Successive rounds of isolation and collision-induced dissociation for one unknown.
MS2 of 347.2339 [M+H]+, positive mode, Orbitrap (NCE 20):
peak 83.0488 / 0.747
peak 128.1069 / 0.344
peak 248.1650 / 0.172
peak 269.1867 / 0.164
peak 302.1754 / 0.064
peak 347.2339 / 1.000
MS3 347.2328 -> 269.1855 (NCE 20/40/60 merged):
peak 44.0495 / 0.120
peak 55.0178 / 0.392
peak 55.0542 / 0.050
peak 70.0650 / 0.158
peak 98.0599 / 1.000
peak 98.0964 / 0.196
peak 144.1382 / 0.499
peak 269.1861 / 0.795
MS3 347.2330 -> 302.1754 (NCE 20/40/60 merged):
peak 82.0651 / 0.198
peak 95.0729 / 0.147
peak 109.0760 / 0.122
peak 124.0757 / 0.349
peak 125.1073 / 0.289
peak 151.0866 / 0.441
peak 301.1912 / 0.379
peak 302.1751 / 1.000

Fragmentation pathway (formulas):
C20H31N2O3+ -(C2H7N)-> C18H24NO3+
- Elemental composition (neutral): C20H30N2O3
- Elucidated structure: CCN1CCN(C(=O)COc2cccc(C(C)C)c2)CC12CCOC2
